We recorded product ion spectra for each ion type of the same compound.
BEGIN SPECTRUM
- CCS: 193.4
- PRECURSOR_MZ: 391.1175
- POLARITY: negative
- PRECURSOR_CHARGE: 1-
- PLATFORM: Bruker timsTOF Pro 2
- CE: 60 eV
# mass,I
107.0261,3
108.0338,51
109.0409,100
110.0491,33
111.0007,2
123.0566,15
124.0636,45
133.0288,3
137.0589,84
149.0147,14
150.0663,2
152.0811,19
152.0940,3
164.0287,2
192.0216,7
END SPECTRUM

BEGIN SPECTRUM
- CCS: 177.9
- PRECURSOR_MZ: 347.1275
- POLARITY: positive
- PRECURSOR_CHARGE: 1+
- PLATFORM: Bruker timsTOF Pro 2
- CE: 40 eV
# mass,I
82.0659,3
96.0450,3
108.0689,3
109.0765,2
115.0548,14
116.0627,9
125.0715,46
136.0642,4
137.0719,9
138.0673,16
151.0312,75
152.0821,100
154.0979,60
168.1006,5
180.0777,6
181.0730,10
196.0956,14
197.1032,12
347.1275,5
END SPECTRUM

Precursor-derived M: 346.1193 from 391.1175 as [M+HCOO]-, 346.1202 from 347.1275 as [M+H]+.
1. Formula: C17H19ClN4O2
2. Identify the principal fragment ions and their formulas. from the [M+HCOO]- precursor, 192.0216 C10H7ClNO-, 152.0811 C7H10N3O-, 123.0566 C6H7N2O-, 109.0409 C5H5N2O-
3. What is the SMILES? Cn1nc(O)c2c1CN(C(=O)NC1CCc3cc(Cl)ccc31)CC2
